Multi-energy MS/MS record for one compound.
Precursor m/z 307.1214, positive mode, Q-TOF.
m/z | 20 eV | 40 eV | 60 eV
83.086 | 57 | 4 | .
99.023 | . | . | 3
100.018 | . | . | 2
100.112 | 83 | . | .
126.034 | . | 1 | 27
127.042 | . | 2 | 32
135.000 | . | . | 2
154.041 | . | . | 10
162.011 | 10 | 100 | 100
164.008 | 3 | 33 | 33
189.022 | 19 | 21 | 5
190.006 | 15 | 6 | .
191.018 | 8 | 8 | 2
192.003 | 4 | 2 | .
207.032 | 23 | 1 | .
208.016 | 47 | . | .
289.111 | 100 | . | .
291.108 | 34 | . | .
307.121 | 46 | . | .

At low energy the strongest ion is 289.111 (C16H18ClN2O+), but at high energy 162.011 (C9H5ClN+) outgrows it.
What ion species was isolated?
[M+H]+
Label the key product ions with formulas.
289.111 C16H18ClN2O+; 207.032 C10H8ClN2O+; 190.006 C10H5ClNO+; 189.022 C10H6ClN2+; 162.011 C9H5ClN+; 127.042 C9H5N+; 126.034 C9H4N+; 100.112 C6H14N+
Chemical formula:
C16H19ClN2O2
Propose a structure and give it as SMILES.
CC(C)CC(CO)NC(=O)c1cc(Cl)c2ccccc2n1
Putative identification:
4-chloro-N-(1-hydroxy-4-methylpentan-2-yl)quinoline-2-carboxamide
